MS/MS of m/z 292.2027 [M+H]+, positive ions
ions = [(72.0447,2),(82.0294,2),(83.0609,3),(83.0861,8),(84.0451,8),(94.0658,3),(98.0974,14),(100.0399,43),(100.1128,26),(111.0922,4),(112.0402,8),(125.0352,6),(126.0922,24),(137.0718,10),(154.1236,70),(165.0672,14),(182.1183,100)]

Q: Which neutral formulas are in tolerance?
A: C13H26FN3O3 (-1.4 ppm), C16H25N3O2 (+2.6 ppm), C15H30ClNO2 (-3.7 ppm), C11H26ClN7 (+5.5 ppm), C13H29N3O2S (-9.0 ppm); 9 CHNOPSFCl formulas within 10 ppm
Q: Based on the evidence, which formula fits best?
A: C16H25N3O2
Q: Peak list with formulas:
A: 165.0672 C8H9N2O2+, 154.1236 C9H16NO+, 126.0922 C7H12NO+, 100.1128 C6H14N+, 98.0974 C6H12N+
Q: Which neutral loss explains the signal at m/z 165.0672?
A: C8H17N
Q: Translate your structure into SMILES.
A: O=C(CCc1nc(C2CCCC2)no1)N1CCCCCC1
Q: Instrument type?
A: Bruker timsTOF Pro 2
Q: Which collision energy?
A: 40 eV
Q: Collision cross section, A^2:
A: 174.2
